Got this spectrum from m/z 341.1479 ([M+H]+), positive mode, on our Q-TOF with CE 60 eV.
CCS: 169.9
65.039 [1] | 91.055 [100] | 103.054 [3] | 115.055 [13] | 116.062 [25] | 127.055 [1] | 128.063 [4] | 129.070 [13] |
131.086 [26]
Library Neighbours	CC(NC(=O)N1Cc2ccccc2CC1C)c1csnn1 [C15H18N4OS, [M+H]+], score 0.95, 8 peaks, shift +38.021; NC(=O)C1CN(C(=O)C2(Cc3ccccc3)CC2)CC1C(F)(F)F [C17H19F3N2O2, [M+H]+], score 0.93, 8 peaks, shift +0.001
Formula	C17H19F3N2O2
Rdbe	8
Smiles	Cc1ccccc1C1(C(=O)N2CC(C(N)=O)C(C(F)(F)F)C2)CC1
